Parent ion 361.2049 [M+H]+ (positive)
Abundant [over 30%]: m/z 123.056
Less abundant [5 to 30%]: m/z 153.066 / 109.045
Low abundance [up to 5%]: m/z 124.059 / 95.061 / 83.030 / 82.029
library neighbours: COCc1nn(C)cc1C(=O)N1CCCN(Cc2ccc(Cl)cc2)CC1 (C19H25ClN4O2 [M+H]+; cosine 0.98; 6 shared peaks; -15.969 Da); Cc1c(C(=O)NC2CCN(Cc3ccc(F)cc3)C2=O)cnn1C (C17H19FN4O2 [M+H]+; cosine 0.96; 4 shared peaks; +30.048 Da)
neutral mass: 360.1962
formula: C19H25FN4O2
precursor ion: C19H26FN4O2+
fragments: 153.066 C7H9N2O2+, 123.056 C6H7N2O+, 109.045 C7H6F+
groups: amide, methoxy, tertiary amine, benzene ring, pyrazole, aryl fluoride
smiles: COCc1nn(C)cc1C(=O)N1CCCN(Cc2ccc(F)cc2)CC1
instrument: Bruker timsTOF Pro 2
collision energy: 60 eV
